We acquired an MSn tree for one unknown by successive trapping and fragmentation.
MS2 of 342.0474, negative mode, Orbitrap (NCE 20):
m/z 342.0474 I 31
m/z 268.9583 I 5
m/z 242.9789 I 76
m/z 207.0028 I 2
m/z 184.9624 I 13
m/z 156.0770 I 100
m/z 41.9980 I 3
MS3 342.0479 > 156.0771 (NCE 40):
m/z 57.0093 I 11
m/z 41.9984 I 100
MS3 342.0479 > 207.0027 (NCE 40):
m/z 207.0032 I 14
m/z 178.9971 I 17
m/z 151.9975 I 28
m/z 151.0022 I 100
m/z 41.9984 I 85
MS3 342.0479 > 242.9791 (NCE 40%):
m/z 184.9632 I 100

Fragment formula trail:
C14H14ClFN3O2S- -(C8H4ClFS)-> C6H10N3O2-
Q: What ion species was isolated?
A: [M-H]-
Q: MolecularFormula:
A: C14H15ClFN3O2S
Q: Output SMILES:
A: CCCCNC(=O)NNC(=O)c1sc2cc(F)ccc2c1Cl
